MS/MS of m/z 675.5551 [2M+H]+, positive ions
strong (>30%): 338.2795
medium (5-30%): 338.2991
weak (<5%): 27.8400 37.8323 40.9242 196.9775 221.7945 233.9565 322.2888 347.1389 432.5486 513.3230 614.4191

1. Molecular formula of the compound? C19H35N3O2
2. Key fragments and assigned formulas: 338.2795 C19H36N3O2+
3. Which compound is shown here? N-cyclohexyl-3-{[cyclooctyl(methyl)carbamoyl]amino}propanamide
4. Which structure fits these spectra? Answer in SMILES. CN(C(=O)NCCC(=O)NC1CCCCC1)C1CCCCCCC1
5. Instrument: Bruker timsTOF Pro 2
6. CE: 20 eV
7. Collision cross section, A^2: 275.6
